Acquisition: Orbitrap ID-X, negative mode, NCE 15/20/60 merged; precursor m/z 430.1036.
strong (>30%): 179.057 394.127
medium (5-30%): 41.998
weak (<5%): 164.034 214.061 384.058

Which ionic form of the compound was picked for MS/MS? [M+Cl]-. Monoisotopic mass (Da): 395.1342. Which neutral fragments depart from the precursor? ClH (hydrogen chloride) to 394.127. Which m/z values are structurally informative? 41.998 = cyanate. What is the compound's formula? C18H17N7O4. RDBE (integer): 14. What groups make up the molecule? amide, imide, urea, benzene ring, imidazole. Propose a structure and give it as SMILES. Cn1ccnc1C1(CNC(=O)c2ccc(-n3cc[nH]c3=O)cc2)NC(=O)NC1=O.
